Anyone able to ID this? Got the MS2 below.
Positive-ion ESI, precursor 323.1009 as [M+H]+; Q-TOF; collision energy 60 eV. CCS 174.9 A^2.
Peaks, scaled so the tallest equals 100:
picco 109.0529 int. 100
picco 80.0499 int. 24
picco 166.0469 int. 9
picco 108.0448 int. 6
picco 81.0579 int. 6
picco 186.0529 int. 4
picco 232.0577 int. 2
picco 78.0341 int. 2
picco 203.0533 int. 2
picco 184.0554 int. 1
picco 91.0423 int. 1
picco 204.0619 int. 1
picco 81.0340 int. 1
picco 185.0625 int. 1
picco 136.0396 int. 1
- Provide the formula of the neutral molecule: C16H13F3N2O2
- Detected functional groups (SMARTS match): amide, benzene ring, pyridine, trifluoromethyl
- Identify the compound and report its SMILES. Cn1ccc(C(=O)N2CCc3c2cccc3C(F)(F)F)cc1=O
